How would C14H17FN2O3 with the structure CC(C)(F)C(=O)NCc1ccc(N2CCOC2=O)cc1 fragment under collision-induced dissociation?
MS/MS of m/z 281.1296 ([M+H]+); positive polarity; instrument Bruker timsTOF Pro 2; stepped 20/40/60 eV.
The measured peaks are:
mzs = [176.0725,117.0567,176.0764,176.0699,77.0410,176.0666,117.0596,176.0947,90.0476,132.0799,165.0765,132.0822];
intensities = [1000,415,282,247,206,193,191,160,145,128,126,121];
CCS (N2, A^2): 157.0
